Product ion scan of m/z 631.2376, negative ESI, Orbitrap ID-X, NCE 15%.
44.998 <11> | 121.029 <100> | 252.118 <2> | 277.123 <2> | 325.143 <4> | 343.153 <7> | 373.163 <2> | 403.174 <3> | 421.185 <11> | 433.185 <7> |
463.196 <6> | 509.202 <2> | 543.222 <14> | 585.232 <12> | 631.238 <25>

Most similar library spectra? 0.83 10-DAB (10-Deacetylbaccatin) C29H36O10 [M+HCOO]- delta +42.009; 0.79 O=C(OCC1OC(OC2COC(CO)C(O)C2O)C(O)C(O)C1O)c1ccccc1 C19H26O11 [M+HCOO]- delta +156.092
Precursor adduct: [M+HCOO]-
Formulas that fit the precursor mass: C29H44Cl2N2O4S (-0.8 ppm), C16H41F2N10O5PS2 (-2.5 ppm), C32H36F2O8 (+2.7 ppm), C31H38O11 (-3.4 ppm); 303 CHNOPSFCl formulas within 5 ppm
Deduce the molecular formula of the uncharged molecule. C31H38O11
Key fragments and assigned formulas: 585.232 C31H37O11-, 543.222 C29H35O10-, 463.196 C24H31O9-, 433.185 C23H29O8-, 421.185 C22H29O8-, 343.153 C20H23O5-, 121.029 C7H5O2-, 44.998 CHO2-
Q: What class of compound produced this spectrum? Lipids and lipid-like molecules > Prenol lipids > Diterpenoids
Structure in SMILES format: C1(O)CC2(O)C(OC(=O)c3ccccc3)C3C4(OC(C)=O)COC4CC(O)C3(C)C(=O)C(OC(C)=O)C(=C1C)C2(C)C
Can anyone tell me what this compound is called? Baccatin III
Occurs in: Taxus cuspidata, Taxus baccata and others
